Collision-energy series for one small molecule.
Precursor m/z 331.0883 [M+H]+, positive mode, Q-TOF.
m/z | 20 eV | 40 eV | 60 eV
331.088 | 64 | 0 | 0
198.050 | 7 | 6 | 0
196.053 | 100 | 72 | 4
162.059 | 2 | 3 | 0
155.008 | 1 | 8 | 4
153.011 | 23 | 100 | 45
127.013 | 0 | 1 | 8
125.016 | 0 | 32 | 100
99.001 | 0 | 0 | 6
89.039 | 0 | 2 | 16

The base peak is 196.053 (C10H11ClNO+) when the collision energy is low and 125.016 (C7H6Cl+) when it is high.
{"formula": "C14H19ClN2O3S", "smiles": "Cc1c(Cl)cccc1C(=O)NCCN1CCS(=O)(=O)CC1"}
